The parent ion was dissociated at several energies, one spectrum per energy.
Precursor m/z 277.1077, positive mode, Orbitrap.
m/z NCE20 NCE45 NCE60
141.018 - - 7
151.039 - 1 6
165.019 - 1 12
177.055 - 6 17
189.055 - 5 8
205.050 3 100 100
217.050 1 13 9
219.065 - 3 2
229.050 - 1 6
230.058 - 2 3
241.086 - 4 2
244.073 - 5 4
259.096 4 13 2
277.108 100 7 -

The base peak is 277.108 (C15H17O5+) when the collision energy is low and 205.050 (C11H9O4+) when it is high.
Q: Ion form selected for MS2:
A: [M+H]+
Q: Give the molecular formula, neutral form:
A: C15H16O5
Q: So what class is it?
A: Benzopyrans / 1-benzopyrans
Q: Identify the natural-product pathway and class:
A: Polyketides / Chromanes
Q: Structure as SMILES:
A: Cc1cc(=O)c2c(O)c3c(cc2o1)OC(C(C)(C)O)C3
Q: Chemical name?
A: Visammiol
Q: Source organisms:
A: Ammi visnaga, Angelica lucida, Angelica japonica, Angelica gmelinii
